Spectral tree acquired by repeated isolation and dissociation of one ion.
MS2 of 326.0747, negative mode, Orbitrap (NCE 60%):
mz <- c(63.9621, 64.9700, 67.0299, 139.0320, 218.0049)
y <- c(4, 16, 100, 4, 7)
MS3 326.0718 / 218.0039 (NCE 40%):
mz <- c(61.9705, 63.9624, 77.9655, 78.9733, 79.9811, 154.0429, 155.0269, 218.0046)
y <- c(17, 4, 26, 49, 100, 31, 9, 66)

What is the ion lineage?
C14H17ClN3O2S-, minus C6H8N2 gives C8H9ClNO2S-
adduct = [M-H]-
formula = C14H18ClN3O2S
smiles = Cc1cc(S(=O)(=O)NCCCn2ccnc2)c(C)cc1Cl
